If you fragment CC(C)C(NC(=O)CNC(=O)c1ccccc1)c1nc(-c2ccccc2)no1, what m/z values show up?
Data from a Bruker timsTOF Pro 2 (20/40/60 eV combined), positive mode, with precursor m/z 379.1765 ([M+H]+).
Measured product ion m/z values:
big peaks, > 30 %: 105.034 [C7H5O+], 162.056 [C9H8NO2+]
mid-size peaks, 5–30 %: 72.081 [C4H10N+], 77.039 [C6H5+], 134.061 [C8H8NO+], 218.129 [C12H16N3O+]
Ion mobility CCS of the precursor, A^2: 187.6
